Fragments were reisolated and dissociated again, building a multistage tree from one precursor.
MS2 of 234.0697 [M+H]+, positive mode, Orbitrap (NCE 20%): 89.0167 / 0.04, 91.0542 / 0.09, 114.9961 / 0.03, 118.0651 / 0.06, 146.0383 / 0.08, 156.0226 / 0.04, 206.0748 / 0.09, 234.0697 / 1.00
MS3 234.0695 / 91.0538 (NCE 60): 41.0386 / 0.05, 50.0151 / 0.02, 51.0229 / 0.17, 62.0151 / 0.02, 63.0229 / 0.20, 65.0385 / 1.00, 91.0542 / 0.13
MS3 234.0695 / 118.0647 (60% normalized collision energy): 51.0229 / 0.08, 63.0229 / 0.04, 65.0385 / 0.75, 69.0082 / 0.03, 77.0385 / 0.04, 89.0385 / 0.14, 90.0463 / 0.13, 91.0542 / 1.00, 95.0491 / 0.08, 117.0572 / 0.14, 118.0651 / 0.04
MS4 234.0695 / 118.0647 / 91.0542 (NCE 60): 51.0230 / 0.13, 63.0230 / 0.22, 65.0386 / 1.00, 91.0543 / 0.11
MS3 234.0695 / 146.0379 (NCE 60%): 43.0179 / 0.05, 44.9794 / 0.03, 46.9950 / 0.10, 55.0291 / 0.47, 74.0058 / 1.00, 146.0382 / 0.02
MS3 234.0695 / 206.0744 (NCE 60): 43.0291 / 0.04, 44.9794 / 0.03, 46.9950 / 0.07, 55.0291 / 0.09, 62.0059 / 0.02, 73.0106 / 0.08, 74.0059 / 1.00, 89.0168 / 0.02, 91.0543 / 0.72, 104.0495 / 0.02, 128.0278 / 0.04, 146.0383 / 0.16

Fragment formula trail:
C11H12N3OS+, minus C4H5N3OS gives C7H7+
C11H12N3OS+, minus CO gives C10H12N3S+
Formula: C11H11N3OS
Smiles: CSc1nc(=O)c(Cc2ccccc2)n[nH]1
